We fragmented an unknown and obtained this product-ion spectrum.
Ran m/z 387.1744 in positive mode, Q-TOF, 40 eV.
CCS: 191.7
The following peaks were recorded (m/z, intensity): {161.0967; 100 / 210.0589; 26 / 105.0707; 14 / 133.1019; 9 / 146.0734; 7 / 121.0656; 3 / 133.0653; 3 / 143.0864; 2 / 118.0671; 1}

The [M+H]+ assignment implies a neutral mass of 387.1744 - 1.0073 = 386.1671 Da.
10 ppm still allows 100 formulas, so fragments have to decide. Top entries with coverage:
C14H26N8OS2 +0.1 ppm, 100%
C21H24ClFN4 -0.6 ppm, 100%
C19H20F2N6O +1.2 ppm, 100%
C21H26N2O3S +1.8 ppm, 100%
C13H22N8O6 +2.3 ppm, 100%
The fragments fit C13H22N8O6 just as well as C21H26N2O3S, but the true formula is C21H26N2O3S (+1.8 ppm, RDBE 10).
Diagnostic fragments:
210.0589 C10H12NO2S+, loss of C11H15NO
161.0967 C11H13O+, loss of C10H14N2O2S
146.0734 C10H10O+, loss of C11H17N2O2S
133.1019 C10H13+, loss of C11H14N2O3S
105.0707 C8H9+, loss of C13H18N2O3S
Candidate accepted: Cc1ccc2c(c1)OCCCC2NCc1cccc(N2CCCS2(=O)=O)c1, C21H26N2O3S.
This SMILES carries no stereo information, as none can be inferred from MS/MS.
